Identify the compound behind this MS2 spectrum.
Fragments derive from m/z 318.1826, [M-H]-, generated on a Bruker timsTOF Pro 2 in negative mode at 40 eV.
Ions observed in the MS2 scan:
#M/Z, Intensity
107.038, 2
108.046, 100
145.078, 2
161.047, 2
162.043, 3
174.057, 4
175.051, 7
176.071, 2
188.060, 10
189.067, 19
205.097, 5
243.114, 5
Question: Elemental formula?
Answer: C17H25N3O3
Question: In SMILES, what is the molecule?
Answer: Cc1cc(O)nc(C(=O)N(CC2CC2)CC2CN(C)CCO2)c1
Question: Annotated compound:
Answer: N-(cyclopropylmethyl)-6-hydroxy-4-methyl-N-[(4-methylmorpholin-2-yl)methyl]pyridine-2-carboxamide
